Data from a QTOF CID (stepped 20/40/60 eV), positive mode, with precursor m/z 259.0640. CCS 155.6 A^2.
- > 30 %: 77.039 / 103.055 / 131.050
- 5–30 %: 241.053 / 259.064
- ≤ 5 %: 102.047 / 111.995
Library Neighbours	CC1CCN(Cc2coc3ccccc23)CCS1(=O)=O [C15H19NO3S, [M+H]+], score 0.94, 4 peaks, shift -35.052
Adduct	[M+H]+
Formula	C14H11ClN2O
Fragments	241.053 C14H10ClN2+, 131.050 C9H7O+, 103.055 C8H7+, 102.047 C8H6+, 77.039 C6H5+
Diagnostic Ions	77.039 = phenyl
Groups	amide, benzene ring, pyridine, aryl chloride
Smiles	C=Cc1ccc(C(=O)Nc2ncccc2Cl)cc1
